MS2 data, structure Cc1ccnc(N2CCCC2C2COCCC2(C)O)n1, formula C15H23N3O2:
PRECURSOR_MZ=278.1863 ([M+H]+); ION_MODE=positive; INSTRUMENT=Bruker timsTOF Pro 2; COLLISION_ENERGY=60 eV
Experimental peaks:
{"mz": [162.103,93.046,147.079,160.087,122.072,145.077,146.073,110.072,78.035,133.077,119.062,134.072],
 "rel": [1.00,0.52,0.45,0.28,0.18,0.15,0.14,0.11,0.09,0.09,0.06,0.06]}
Ion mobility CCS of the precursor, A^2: 161.4
